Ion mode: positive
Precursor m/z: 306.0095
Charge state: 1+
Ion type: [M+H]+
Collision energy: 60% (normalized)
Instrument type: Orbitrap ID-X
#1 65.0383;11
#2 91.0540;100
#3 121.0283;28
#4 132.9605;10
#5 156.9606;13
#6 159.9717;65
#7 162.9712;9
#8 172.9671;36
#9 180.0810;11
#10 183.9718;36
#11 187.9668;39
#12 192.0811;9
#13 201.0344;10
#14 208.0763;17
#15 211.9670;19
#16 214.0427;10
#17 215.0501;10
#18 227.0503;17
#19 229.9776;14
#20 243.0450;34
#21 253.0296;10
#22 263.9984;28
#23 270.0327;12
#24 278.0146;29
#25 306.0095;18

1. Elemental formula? C15H9Cl2NO2
2. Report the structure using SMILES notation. O=c1cc(Nc2cc(Cl)cc(Cl)c2)c2ccccc2o1
